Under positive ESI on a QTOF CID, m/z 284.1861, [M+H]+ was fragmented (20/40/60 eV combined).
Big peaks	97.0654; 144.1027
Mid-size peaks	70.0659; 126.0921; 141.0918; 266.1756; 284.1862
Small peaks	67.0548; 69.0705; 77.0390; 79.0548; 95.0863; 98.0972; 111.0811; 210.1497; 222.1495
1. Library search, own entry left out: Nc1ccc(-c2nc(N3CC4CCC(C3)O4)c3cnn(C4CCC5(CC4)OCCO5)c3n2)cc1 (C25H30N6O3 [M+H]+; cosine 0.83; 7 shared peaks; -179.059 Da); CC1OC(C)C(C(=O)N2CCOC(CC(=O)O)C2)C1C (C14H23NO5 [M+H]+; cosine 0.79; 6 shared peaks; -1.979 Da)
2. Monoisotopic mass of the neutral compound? 283.1784
3. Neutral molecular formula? C15H25NO4
4. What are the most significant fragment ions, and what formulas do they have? 266.1756 C15H24NO3+, 144.1027 C7H14NO2+, 126.0921 C7H12NO+, 97.0654 C6H9O+, 70.0659 C4H8N+
5. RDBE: 4
6. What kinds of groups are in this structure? carboxylic acid; amide
7. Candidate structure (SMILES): CC(CN(C(=O)C1C(C)OC(C)C1C)C1CC1)C(=O)O
